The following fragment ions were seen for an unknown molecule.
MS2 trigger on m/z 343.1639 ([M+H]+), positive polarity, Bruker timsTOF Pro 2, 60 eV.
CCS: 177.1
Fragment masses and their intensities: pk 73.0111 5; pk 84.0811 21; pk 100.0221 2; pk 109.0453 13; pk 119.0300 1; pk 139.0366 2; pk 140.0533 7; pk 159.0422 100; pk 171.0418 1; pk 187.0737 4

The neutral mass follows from [M+H]+ as 343.1639 - 1.0073 = 342.1566 Da.
Formula: C17H21F3N2O2, +3.2 ppm, RDBE 7 (one of 55 candidates at 10 ppm).
Key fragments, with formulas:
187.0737 C10H10F3+, loss of C7H12N2O2
109.0453 C7H6F+, loss of C10H16F2N2O2
84.0811 C5H10N+, loss of C12H12F3NO2
So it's CC(C)(C(=O)NC1CCCCNC1=O)c1cccc(C(F)(F)F)c1, which fits C17H21F3N2O2.
